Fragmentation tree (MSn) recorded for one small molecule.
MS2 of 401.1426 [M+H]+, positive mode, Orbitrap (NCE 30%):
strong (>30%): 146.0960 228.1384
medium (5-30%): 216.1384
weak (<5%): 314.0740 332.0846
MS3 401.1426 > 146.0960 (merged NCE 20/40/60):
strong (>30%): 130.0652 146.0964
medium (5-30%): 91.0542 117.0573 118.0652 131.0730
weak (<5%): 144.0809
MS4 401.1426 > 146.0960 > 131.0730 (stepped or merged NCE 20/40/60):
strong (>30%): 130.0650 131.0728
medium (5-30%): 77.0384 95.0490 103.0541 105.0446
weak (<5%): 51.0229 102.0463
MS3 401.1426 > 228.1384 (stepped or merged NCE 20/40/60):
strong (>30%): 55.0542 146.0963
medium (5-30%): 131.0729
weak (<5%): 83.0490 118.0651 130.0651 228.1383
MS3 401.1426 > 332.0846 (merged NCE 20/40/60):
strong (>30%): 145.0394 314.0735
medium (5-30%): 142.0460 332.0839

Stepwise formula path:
C22H23ClFN2O2+ -(C12H11ClFNO2)-> C10H12N+ -(CH3)-> C9H9N+
C22H23ClFN2O2+ -(C7H5ClFNO)-> C15H18NO+
1. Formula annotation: C22H22ClFN2O2
2. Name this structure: 2-CHLORO-N-[(1-CYCLOBUTANECARBONYL-1,2,3,4-TETRAHYDROQUINOLIN-6-YL)METHYL]-5-FLUOROBENZAMIDE
3. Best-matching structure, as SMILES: c1cc(Cl)c(C(=O)NCc2ccc3c(c2)CCCN3C(=O)C2CCC2)cc1F
